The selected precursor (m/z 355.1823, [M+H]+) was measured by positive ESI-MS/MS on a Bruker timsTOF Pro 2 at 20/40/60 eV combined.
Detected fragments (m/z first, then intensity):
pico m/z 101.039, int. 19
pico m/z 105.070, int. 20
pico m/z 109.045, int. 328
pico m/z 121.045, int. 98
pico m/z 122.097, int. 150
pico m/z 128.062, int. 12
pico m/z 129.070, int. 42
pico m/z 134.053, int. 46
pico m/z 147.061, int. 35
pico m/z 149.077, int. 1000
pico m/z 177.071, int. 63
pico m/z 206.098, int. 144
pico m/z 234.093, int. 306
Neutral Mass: 354.1744
Candidate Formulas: C15H29Cl2FN4 (-0.9 ppm), C21H23FN2O2 (+1.9 ppm), C19H28FO3P (-2.8 ppm), C24H22N2O (+5.1 ppm), C16H21F3N6 (-8.3 ppm); 52 CHNOPSFCl formulas within 10 ppm
Formula: C21H23FN2O2
Smiles: Cc1cccc(C)c1NC(=O)CNC(=O)C1(c2cccc(F)c2)CCC1
